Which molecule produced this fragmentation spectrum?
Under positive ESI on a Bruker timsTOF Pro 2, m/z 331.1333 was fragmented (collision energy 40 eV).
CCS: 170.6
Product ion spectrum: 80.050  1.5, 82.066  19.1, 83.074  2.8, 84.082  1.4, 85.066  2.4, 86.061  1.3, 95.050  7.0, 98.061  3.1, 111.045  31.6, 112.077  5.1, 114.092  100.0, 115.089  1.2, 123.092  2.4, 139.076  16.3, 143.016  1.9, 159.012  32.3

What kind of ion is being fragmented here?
[M+H]+
Enter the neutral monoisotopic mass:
330.1249
Can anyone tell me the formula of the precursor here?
C14H23N2O5S+
Give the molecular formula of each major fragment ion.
159.012 C6H7O3S+, 139.076 C8H11O2+, 114.092 C6H12NO+, 111.045 C6H7O2+, 82.066 C5H8N+
Give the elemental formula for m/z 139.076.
C8H11O2+
Anyone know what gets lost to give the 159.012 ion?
C8H16N2O2
Based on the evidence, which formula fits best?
C14H22N2O5S
What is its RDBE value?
5
Functional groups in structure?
amide, methoxy, sulfonamide, pyrrolidine, furan
Q: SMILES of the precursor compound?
o1c(C)cc(S(=O)(=O)N2CCCC2(COC)C(=O)NC)c1C
